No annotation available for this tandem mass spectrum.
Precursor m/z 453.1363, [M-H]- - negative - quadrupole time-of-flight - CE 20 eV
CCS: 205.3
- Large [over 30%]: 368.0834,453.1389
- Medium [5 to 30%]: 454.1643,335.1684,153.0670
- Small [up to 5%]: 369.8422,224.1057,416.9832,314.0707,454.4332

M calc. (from [M-H]-): 453.1363 + 1.0073 = 454.1436 Da
Mass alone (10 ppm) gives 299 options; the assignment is C20H27ClN4O4S, error -1.3 ppm, RDBE 9.
Given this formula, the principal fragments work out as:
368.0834 C16H19ClN3O3S-, loss of C4H7NO
153.0670 C7H9N2O2-, loss of C13H17ClN2O2S
Matched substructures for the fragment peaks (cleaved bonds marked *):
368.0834 *CCC(=O)NCCNC(=O)C1CCCN(C(=O)c2cc(Cl)cs2)C1
153.0670 *NC(=O)CCN1CCCC1=O
The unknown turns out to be N-(2-{[1-(4-chlorothiophene-2-carbonyl)piperidin-3-yl]formamido}ethyl)-3-(2-oxopyrrolidin-1-yl)propanamide; its formula is C20H27ClN4O4S and its SMILES is C1CC(C(=O)NCCNC(=O)CCN2CCCC2=O)CN(C(=O)c2cc(Cl)cs2)C1.
